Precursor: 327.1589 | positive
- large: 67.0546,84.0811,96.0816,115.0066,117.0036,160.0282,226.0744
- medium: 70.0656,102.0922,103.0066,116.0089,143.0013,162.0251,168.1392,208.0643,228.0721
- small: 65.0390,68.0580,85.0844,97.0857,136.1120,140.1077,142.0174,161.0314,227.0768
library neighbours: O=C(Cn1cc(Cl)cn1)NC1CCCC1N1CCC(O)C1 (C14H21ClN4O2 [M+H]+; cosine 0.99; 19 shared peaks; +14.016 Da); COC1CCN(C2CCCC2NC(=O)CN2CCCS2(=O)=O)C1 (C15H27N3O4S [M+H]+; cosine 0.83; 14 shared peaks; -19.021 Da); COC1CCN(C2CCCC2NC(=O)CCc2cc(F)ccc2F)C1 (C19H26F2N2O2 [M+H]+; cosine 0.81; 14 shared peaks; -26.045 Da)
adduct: [M+H]+
formula: C15H23ClN4O2
diagnostic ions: 70.0656 = pyrrolinium (proline/pyrrolidine immonium)
smiles: COC1CCN(C2CCCC2NC(=O)Cn2cc(Cl)cn2)C1
name: 2-(4-chloro-1H-pyrazol-1-yl)-N-[(1R,2S)-2-(3-methoxypyrrolidin-1-yl)cyclopentyl]acetamide
instrument: Bruker timsTOF Pro 2
collision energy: 40 eV
ccs: 178.2
